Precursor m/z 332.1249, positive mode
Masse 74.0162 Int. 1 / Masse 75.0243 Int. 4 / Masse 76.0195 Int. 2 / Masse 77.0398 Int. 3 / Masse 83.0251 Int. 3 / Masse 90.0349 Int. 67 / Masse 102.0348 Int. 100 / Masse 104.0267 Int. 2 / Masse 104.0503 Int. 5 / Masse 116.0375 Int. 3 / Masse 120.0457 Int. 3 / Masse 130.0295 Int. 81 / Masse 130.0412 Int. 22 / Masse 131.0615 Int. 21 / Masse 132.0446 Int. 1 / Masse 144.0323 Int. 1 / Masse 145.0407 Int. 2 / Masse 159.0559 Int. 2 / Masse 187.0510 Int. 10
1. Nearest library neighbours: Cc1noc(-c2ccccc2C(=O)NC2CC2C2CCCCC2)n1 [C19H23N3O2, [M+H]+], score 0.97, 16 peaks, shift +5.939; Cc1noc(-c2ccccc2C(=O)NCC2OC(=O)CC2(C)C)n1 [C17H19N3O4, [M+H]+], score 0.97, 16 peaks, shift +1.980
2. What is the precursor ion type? [M+H]+
3. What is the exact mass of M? 331.1168
4. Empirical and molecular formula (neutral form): C16H17N3O5
5. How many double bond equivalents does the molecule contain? 10
6. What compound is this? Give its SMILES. Cc1noc(-c2ccccc2C(=O)N2CCOC(CC(=O)O)C2)n1
7. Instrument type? Bruker timsTOF Pro 2
8. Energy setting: 60 eV
9. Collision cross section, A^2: 171.8
